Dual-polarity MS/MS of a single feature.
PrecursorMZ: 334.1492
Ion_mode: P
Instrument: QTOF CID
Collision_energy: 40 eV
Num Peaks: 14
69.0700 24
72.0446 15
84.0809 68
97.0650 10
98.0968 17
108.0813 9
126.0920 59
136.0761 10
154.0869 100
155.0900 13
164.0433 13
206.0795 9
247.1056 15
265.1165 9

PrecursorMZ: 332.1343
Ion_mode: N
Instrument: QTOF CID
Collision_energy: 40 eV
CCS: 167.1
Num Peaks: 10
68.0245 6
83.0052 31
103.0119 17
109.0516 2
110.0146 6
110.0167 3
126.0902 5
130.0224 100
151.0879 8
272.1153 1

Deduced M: 333.1419 from 334.1492 as [M+H]+, 333.1416 from 332.1343 as [M-H]-.
Formula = C13H18F3N5O2
Fragments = from the [M-H]- precursor, 151.0879 C8H11N2O-, 130.0224 C4H2F2N3-, 110.0146 C4HFN3-, 68.0245 C2H2N3-
Smiles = CN1CCCCC(C(=O)NCC(n2cncn2)C(F)(F)F)C1=O
Name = 1-methyl-2-oxo-N-[3,3,3-trifluoro-2-(1H-1,2,4-triazol-1-yl)propyl]azepane-3-carboxamide
